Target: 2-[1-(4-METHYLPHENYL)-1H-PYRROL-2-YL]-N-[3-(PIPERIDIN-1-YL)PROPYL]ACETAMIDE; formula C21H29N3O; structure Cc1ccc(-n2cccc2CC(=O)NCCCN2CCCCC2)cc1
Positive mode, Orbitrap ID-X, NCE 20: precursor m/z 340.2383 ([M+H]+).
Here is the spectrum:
DOMINANT (over 30%): 340.2382
INTERMEDIATE (5 to 30%): 198.0910; 255.1490
MINOR (up to 5%): 240.1130
